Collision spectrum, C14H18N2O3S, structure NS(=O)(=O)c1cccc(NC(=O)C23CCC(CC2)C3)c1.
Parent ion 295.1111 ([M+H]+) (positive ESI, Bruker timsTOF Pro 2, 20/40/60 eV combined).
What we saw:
95.0857 100
214.1234 89
123.0808 80
295.1120 56
278.0850 17
67.0543 9
93.0703 6
185.0843 2
